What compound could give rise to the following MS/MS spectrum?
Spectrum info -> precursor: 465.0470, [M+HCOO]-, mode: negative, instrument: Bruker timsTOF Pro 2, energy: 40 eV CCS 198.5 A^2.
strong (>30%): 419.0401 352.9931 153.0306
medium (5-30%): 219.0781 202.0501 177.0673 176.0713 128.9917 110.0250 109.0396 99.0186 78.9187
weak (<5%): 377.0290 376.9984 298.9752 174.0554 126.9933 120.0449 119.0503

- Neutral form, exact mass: 420.0485
- Which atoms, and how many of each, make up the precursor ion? C20H19BrFN2O5-
- Base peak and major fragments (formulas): 419.0401 C19H17BrFN2O3-, 177.0673 C9H9N2O2-, 176.0713 C10H10NO2-, 153.0306 C6H5N2O3-, 78.9187 Br-
- State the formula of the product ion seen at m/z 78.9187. Br-
- What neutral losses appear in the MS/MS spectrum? CH2O2 (formic acid from the adduct) to 419.0401
- What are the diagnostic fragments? 78.9187 = bromide
- What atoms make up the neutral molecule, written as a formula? C19H18BrFN2O3
- DBE: 11
- Groups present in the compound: amide, imide, benzene ring, aryl fluoride, aryl bromide
- Connectivity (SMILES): O=C(CN1C(=O)C2C3C=CC(C3)C2C1=O)NCCc1ccc(F)c(Br)c1
